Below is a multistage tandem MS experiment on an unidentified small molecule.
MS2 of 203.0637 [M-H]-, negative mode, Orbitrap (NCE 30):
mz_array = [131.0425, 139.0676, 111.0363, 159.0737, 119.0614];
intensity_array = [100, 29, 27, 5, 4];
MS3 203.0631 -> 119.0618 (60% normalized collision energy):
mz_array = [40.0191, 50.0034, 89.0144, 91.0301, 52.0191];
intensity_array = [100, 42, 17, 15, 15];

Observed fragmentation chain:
C8H9F2N2O2- -(CH2F2O2)-> C7H7N2-
formula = C8H10F2N2O2
smiles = Cc1cc(C(F)F)nn1C(C)C(=O)O
